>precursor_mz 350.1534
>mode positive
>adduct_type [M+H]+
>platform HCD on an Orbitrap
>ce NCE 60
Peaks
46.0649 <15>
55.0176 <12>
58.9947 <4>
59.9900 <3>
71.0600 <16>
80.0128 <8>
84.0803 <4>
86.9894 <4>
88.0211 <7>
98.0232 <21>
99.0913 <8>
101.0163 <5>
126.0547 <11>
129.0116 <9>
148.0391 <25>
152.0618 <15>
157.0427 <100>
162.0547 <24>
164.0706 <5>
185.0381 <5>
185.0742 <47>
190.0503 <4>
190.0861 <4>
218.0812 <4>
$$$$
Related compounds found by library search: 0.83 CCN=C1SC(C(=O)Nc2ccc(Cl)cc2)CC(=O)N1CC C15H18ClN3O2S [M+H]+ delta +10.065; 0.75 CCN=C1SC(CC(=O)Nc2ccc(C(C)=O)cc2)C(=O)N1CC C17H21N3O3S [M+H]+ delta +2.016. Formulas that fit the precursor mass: C17H23N3O3S (+0.3 ppm), C15H17F2N7O (-0.4 ppm), C10H23N9OS2 (-1.6 ppm); 33 CHNOPSFCl formulas within 5 ppm. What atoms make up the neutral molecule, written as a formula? C17H23N3O3S. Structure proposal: c1(NC(=O)C2CC(=O)N(CC)C(=NCC)S2)cccc(OCC)c1.
